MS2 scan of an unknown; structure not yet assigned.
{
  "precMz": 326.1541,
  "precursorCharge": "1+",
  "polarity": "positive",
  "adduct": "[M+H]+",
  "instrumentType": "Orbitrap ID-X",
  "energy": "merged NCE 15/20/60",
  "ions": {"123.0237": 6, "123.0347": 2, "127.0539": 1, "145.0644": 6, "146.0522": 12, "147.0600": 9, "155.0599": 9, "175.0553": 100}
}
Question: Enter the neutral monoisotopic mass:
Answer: 325.1478
Question: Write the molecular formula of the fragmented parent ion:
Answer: C20H21FNO2+
Question: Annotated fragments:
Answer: 175.0553 C11H8FO+; 147.0600 C10H8F+; 146.0522 C10H7F+; 145.0644 C10H9O+
Question: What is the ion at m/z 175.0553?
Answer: C11H8FO+
Question: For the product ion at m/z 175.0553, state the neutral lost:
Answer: C9H13NO
Question: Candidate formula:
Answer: C20H20FNO2
Question: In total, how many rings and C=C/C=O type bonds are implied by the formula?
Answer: 11
Question: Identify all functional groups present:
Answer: alcohol; secondary amine; benzene ring; furan; aryl fluoride
Question: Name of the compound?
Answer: 2-({[5-(4-fluorophenyl)-2-furyl]methyl}amino)-1-phenyl-1-propanol
Question: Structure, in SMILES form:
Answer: CC(NCc1ccc(-c2ccc(F)cc2)o1)C(O)c1ccccc1
